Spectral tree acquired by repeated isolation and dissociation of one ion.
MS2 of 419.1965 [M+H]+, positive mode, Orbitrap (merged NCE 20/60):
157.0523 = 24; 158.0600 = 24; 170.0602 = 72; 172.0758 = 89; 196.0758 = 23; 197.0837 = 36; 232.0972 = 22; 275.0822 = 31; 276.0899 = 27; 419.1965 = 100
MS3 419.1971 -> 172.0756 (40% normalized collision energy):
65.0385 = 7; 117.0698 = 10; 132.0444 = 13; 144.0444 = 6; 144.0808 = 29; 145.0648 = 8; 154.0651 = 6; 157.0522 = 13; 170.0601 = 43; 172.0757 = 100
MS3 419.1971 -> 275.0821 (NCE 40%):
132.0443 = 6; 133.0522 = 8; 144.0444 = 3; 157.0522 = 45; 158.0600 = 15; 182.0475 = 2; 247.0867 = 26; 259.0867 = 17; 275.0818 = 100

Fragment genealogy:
C25H27N2O4+ -(C14H17NO3)-> C11H10NO+
C25H27N2O4+ -(C8H16O2)-> C17H11N2O2+
Question: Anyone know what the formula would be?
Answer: C25H26N2O4
Question: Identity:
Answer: CY2
Question: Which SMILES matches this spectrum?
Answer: CCN1C(=CC=Cc2oc3ccccc3[n+]2CCCCCC(=O)[O-])Oc2ccccc21
